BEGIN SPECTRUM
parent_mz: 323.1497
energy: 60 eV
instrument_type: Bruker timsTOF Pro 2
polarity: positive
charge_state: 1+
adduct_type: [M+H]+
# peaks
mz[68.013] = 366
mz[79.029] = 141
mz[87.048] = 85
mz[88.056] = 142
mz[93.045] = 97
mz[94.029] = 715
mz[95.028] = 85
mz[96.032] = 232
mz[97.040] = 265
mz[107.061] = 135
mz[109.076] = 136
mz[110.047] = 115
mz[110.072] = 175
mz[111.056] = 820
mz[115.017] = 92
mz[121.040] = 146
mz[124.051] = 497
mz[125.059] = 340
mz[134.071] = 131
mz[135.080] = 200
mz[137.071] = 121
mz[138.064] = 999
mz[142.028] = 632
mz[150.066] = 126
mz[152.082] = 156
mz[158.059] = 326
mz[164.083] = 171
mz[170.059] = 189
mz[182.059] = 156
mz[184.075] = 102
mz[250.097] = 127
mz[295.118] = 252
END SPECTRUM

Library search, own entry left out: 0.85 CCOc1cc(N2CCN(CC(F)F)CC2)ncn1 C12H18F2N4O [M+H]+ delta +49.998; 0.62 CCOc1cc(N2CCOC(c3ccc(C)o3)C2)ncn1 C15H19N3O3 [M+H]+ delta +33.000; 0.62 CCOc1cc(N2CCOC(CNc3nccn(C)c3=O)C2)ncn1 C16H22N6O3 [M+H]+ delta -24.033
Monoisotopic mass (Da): 322.1417
Which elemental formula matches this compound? C13H18F4N4O
Which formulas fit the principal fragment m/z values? 142.028 C4H4F4N+; 111.056 C5H7N2O+; 94.029 C5H4NO+
In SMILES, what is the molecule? CCOc1cc(N2CCN(CC(F)(F)C(F)F)CC2)ncn1
